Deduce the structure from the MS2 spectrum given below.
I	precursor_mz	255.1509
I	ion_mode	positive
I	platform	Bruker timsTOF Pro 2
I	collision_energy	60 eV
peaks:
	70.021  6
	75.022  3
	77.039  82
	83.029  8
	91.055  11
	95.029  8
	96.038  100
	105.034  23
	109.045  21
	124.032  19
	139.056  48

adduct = [M+H]+
formula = C13H19FN2O2
smiles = COc1ccc(CN(C)C(=O)NC(C)C)cc1F
